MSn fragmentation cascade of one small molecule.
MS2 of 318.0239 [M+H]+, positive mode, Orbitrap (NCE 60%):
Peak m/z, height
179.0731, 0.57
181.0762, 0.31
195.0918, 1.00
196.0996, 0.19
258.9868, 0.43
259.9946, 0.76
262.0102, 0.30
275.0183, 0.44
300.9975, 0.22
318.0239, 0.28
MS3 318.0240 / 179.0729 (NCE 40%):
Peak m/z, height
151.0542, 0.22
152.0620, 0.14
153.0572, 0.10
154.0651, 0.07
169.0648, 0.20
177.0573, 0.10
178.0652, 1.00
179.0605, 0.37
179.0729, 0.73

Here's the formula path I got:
C14H13BrN3O+, minus CH4BrN2O gives C13H9N+
{"formula": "C14H12BrN3O", "smiles": "Nc1ncc(Br)cc1-c1ccc2c(c1)CCNC2=O"}
